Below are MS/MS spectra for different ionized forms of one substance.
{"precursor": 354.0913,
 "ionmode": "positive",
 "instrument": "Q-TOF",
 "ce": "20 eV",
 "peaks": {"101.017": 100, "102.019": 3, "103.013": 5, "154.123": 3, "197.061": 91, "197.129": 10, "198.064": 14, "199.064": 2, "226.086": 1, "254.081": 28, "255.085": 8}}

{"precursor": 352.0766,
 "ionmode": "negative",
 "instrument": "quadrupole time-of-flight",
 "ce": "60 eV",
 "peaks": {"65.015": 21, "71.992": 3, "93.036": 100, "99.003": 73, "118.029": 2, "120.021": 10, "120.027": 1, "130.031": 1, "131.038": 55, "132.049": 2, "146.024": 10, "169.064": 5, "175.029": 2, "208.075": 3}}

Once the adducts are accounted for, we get 353.0840 from 354.0913 as [M+H]+, 353.0839 from 352.0766 as [M-H]-.
formula: C18H15N3O3S
fragments: from the [M-H]- precursor, 146.024 C8H4NO2-; 131.038 C8H5NO-; 99.003 C3H3N2S-; 93.036 C6H5O-
smiles: O=C(CNC(=O)c1ccc(Oc2ccccc2)cc1)Nc1nccs1
name: 2-[(4-phenoxyphenyl)formamido]-N-(1,3-thiazol-2-yl)acetamide
